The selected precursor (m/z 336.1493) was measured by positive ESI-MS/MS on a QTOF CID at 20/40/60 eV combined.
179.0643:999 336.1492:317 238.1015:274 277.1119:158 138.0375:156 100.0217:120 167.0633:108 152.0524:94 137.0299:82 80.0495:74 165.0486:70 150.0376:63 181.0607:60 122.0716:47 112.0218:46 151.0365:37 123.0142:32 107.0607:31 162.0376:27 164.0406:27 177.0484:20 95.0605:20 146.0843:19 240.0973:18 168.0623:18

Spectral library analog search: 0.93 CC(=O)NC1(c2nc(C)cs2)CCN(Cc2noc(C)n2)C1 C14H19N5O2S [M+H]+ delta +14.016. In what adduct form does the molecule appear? [M+H]+. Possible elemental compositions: C15H21N5O2S (+1.3 ppm), C13H23FN3O4P (+3.0 ppm), C9H24Cl2FN7O (+5.0 ppm), C11H23F2NO8 (+8.5 ppm), C13H20F3N5S (+8.6 ppm); 46 CHNOPSFCl formulas within 10 ppm. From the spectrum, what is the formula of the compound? C15H21N5O2S. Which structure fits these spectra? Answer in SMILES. CCc1nc(CN2CCC(NC(C)=O)(c3nc(C)cs3)C2)no1.
